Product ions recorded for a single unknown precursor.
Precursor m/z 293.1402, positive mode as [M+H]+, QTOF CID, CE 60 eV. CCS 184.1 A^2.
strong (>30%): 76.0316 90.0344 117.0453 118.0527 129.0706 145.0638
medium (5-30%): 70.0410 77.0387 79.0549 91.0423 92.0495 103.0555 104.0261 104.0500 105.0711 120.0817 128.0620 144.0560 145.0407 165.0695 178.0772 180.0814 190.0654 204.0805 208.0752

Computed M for [M+H]+: 293.1402 - 1.0073 = 292.1329
Exam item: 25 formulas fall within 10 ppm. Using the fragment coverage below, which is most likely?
C17H16N4O +1.8 ppm, 100%
C14H17FN4O2 -2.2 ppm, 90%
C15H21N2O2P -3.9 ppm, 89%
C16H21ClN2O -4.5 ppm, 87%
C10H13FN10 +7.0 ppm, 96%
Formula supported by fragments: C17H16N4O, +1.8 ppm, RDBE 12.
Interpretation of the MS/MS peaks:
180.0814 C13H10N+, loss of C4H7N3O
144.0560 C8H6N3+, loss of C9H11NO
91.0423 C6H5N+, loss of C11H12N3O
90.0344 C6H4N+, loss of C11H13N3O
79.0549 C6H7+, loss of C11H10N4O
77.0387 C6H5+, loss of C11H12N4O; phenyl
76.0316 C6H4+, loss of C11H13N4O
Likely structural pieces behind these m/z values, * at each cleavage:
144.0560 *c1cccc(-n2cncn2)c1
79.0549 *c1cccc(*)c1
77.0387 *c1cccc(*)c1
76.0316 *c1cccc(*)c1
Correct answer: Cc1ccc(C)c(NC(=O)c2cccc(-n3cncn3)c2)c1 with formula C17H16N4O
